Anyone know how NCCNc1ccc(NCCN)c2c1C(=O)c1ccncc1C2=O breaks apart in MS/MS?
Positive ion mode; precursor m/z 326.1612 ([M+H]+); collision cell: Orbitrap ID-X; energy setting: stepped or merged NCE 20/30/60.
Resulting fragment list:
44.049 39% (C2H6N+) / 61.076 9% (C2H9N2+) / 134.024 6% (C7H4NO2+) / 158.084 30% (C10H10N2+) / 225.067 11% (C13H9N2O2+) / 236.083 6% (C14H10N3O+) / 250.063 13% (C14H8N3O2+) / 251.070 15% (C14H9N3O2+) / 252.078 23% (C14H10N3O2+) / 264.078 18% (C15H10N3O2+) / 266.093 100% (C15H12N3O2+) / 274.099 11% (C17H12N3O+) / 283.120 22% (C15H15N4O2+) / 292.109 59% (C17H14N3O2+) / 309.136 15% (C17H17N4O2+) / 326.162 19% (C17H20N5O2+)
